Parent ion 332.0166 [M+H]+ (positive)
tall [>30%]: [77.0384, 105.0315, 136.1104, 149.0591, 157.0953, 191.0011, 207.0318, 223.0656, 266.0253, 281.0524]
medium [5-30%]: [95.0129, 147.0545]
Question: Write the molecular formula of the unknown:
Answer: C13H14ClNO3S2
Question: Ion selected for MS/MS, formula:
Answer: C13H15ClNO3S2+
Question: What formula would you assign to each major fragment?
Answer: 266.0253 C12H12NO2S2+, 105.0315 C7H5O+, 77.0384 C6H5+
Question: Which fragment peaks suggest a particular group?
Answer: 77.0384 = phenyl
Question: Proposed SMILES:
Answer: COc1ccccc1CCNS(=O)(=O)c1ccc(Cl)s1
Question: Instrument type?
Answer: Bruker timsTOF Pro 2
Question: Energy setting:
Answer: 40 eV
Question: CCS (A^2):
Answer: 178.1
